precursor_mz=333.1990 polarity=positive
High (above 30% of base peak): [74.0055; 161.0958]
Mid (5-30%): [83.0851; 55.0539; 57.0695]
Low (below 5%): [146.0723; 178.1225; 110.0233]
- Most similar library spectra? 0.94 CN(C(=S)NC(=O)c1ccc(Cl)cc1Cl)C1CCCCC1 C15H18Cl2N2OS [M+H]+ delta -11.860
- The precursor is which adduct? [M+H]+
- Enter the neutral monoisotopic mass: 332.1922
- Based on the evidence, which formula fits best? C19H28N2OS
- Informative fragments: 57.0695 = butyl cation
- Give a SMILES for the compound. CN(C(=S)NC(=O)c1ccc(C(C)(C)C)cc1)C1CCCCC1
- Which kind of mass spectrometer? Orbitrap ID-X
- Which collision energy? NCE 60
